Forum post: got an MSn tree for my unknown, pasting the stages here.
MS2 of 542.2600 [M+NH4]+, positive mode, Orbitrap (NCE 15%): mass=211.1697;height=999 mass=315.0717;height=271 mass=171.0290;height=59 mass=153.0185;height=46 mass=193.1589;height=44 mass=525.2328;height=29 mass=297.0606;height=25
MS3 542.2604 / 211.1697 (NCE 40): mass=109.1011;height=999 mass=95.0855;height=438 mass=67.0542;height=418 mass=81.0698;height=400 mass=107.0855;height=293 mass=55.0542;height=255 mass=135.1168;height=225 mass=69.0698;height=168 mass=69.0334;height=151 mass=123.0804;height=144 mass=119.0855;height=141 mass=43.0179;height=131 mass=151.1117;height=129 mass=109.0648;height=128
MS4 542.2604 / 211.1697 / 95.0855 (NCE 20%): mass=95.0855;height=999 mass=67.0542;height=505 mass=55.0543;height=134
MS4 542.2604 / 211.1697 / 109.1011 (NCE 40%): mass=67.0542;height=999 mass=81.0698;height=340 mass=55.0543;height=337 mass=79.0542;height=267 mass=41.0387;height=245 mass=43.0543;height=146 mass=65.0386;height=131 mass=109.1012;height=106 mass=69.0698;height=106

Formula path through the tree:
C26H40NO11+, minus C13H17NO9 gives C13H23O2+, minus C6H12O2 gives C7H11+
C26H40NO11+, minus C13H17NO9 gives C13H23O2+, minus C5H10O2 gives C8H13+
{"formula": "C26H36O11", "class": "Lipids and lipid-like molecules > Fatty Acyls > Fatty acyl glycosides", "smiles": "CC1=CC(=O)CC(C)(C)C1CCC(C)OC1OC(COC(=O)c2cc(O)c(O)c(O)c2)C(O)C(O)C1O"}
